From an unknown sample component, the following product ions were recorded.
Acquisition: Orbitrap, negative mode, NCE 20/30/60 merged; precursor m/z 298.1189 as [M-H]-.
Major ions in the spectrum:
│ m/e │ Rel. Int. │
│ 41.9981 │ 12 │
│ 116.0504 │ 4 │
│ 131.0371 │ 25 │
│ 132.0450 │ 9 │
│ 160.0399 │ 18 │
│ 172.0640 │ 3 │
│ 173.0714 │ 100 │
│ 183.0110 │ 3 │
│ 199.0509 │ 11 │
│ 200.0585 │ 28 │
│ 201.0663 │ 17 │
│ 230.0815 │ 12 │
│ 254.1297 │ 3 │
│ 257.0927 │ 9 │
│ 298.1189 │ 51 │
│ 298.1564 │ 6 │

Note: [M-H]- assumed; M = 298.1189 + 1.0073 = 299.1262 Da.
For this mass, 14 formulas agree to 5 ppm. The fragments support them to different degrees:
C11H18ClN7O +0.1 ppm, 94%
C10H18N7O2P +0.7 ppm, 89%
C9H14FN9O2 +2.4 ppm, 89%
C16H17N3O3 -2.7 ppm, 99%
The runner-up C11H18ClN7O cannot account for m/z 254.1297, which C16H17N3O3 explains as C15H16N3O-.
Going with C16H17N3O3 here - most fragments fit it, -2.7 ppm off, RDBE 10.
Going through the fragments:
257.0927 C14H13N2O3-, loss of acetonitrile (C2H3N)
254.1297 C15H16N3O-, loss of CO2
201.0663 C11H9N2O2-, loss of C5H7NO
200.0585 C11H8N2O2-, loss of C5H8NO
199.0509 C11H7N2O2-, loss of C5H9NO
173.0714 C10H9N2O-, loss of C6H7NO2
160.0399 C9H6NO2-, loss of C7H10N2O
116.0504 C8H6N-, loss of C8H10N2O3
41.9981 CNO-, loss of C15H16N2O2; cyanate
Fragment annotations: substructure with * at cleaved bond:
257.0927 *C(=O)CC(*)C(=O)Nc1c(C)noc1-c1ccccc1
201.0663 *C(=O)Nc1c(C)noc1-c1ccccc1
200.0585 *C(=O)Nc1c(C)noc1-c1ccccc1
199.0509 *C(=O)Nc1c(C)noc1-c1ccccc1
Answer: C16H17N3O3, Cc1noc(-c2ccccc2)c1NC(=O)C1CCNC(=O)C1
